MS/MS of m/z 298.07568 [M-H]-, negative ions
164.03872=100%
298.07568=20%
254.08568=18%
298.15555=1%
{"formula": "C13H17NO5S", "precursor_ion": "C13H16NO5S-", "fragments": "254.08568 C12H16NO3S-; 164.03872 C5H10NO3S-", "rdbe": "6", "smiles": "Cc1c(C(=O)O)cccc1S(=O)(=O)N1CCOC(C)C1", "instrument": "Orbitrap ID-X", "collision_energy": "NCE 20"}
